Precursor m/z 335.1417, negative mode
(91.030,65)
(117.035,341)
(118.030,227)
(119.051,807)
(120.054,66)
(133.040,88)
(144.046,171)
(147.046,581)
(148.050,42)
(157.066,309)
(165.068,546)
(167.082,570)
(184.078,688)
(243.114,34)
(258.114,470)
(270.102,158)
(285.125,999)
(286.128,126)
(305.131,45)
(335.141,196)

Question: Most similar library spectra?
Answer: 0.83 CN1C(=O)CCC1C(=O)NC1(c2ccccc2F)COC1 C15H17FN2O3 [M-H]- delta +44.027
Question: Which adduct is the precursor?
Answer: [M-H]-
Question: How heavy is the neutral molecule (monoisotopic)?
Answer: 336.1485
Question: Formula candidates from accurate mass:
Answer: C17H21FN2O4 (+1.3 ppm), C12H24N4O5S (+6.7 ppm), C12H19F3N6O2 (-9.5 ppm); 51 CHNOPSFCl formulas within 10 ppm
Question: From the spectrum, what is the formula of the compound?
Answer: C17H21FN2O4
Question: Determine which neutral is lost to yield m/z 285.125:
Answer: CH3FO
Question: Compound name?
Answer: N-[3-(2-fluorophenyl)oxetan-3-yl]-1-(2-methoxyethyl)-5-oxopyrrolidine-3-carboxamide
Question: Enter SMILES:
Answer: COCCN1CC(C(=O)NC2(c3ccccc3F)COC2)CC1=O
Question: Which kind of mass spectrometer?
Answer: Bruker timsTOF Pro 2
Question: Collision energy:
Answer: 20/40/60 eV combined
Question: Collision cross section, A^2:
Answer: 180.1
